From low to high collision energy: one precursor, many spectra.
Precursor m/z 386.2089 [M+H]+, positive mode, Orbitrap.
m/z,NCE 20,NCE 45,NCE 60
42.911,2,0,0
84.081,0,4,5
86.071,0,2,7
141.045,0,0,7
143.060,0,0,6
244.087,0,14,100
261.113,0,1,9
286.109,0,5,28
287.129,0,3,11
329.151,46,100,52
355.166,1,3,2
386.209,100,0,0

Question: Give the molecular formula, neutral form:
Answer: C22H23N7
Question: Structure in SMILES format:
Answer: CN1CCN(c2nc(Nc3ccccc3)c3cnn(-c4ccccc4)c3n2)CC1
